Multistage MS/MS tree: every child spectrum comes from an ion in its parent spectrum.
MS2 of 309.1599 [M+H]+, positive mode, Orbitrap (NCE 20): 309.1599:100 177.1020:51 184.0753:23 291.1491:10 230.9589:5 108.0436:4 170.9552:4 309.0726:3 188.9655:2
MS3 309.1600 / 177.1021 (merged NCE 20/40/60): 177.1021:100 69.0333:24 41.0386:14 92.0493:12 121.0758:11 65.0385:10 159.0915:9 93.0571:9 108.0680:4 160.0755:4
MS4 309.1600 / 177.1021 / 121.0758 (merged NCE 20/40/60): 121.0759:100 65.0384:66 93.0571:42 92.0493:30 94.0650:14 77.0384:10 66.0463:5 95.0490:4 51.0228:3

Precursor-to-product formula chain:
C19H21N2O2+, minus C9H8O gives C10H13N2O+, minus C3H4O gives C7H9N2+
Formula	C19H20N2O2
Smiles	O=C(CCc1ccccc1)Nc1cccc(N2CCCC2=O)c1
